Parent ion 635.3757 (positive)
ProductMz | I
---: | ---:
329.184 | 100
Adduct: [2M+Na]+
Monoisotopic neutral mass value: 306.1943
Molecular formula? C17H26N2O3
Rings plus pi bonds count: 6
Instrument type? Bruker timsTOF Pro 2
CE: 40 eV
CCS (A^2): 247.3
